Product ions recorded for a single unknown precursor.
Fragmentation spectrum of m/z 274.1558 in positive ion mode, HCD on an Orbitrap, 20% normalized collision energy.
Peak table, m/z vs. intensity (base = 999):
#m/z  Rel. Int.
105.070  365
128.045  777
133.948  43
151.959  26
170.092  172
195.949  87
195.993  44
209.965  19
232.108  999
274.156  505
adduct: [M+H]+
neutral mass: 273.1477
precursor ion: C15H20N3O2+
fragments: 232.108 C12H14N3O2+, 170.092 C7H12N3O2+, 128.045 C4H6N3O2+, 105.070 C8H9+
neutral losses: C3H6 (propene) to 232.108
formula: C15H19N3O2
rdbe: 8
groups: benzene ring, pyrimidine
smiles: CC(Nc1cc(=O)n(C(C)C)c(=O)[nH]1)c1ccccc1
name: Mavacamten
